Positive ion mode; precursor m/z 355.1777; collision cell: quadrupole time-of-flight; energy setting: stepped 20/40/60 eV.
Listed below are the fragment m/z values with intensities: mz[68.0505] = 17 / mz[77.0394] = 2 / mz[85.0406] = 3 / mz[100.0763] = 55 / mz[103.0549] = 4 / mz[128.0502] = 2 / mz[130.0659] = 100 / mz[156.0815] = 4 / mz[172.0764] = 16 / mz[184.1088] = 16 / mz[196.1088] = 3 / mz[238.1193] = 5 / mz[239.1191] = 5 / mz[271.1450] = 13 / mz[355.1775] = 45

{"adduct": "[M+H]+", "neutral_mass": "354.1692", "precursor_ion": "C19H23N4O3+", "fragments": "271.1450 C16H19N2O2+; 239.1191 C15H15N2O+; 238.1193 C11H16N3O3+; 184.1088 C8H14N3O2+; 172.0764 C11H10NO+; 130.0659 C9H8N+; 100.0763 C5H10NO+; 68.0505 C4H6N+", "diagnostic_ions": "77.0394 = phenyl", "formula": "C19H22N4O3", "rdbe": "11", "groups": "amide, methoxy, benzene ring, indole, pyrrolidine", "smiles": "COC1CC(c2nnc(C)o2)N(C(=O)CCn2ccc3ccccc32)C1"}
